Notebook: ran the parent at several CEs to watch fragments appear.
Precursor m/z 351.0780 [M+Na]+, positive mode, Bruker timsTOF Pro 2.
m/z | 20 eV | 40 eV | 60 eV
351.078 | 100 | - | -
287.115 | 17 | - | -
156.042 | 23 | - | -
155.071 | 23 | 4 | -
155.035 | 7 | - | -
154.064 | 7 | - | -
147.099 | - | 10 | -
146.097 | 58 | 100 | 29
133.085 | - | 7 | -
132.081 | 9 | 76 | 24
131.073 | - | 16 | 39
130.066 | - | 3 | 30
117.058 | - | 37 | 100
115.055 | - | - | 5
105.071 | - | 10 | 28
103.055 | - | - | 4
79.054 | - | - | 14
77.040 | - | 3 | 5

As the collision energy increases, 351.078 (C17H16N2NaO3S+) gives way to 117.058 (C8H7N+) as the dominant ion.
1. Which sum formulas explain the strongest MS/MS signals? 156.042 C8H7NNaO+, 132.081 C9H10N+, 131.073 C9H9N+, 130.066 C9H8N+, 117.058 C8H7N+, 105.071 C8H9+
2. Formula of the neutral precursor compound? C17H16N2O3S
3. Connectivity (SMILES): Cc1ccc2c(c1)CCN2S(=O)(=O)Cc1noc2ccccc12
